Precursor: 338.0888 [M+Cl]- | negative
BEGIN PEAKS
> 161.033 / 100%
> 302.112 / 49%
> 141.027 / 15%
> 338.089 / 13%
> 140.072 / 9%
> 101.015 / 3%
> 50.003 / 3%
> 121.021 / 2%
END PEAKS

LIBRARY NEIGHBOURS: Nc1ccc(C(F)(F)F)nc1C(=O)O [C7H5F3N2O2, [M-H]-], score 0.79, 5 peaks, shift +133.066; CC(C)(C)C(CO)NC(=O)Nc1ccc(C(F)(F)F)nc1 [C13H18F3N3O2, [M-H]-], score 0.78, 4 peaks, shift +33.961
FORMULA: C13H16F3N3O2
FRAGMENTS: 302.112 C13H15F3N3O2-; 161.033 C6H4F3N2-; 141.027 C6H3F2N2-; 140.072 C7H10NO2-; 101.015 C6HN2-
GROUPS: alcohol; urea; pyridine; trifluoromethyl
SMILES: O=C(Nc1ccc(C(F)(F)F)nc1)NC1(CO)CCCC1
INSTRUMENT: Orbitrap ID-X, MSn scans merged into one pseudo-MS2
COLLISION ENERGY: stepped or merged NCE 15/20/40/60
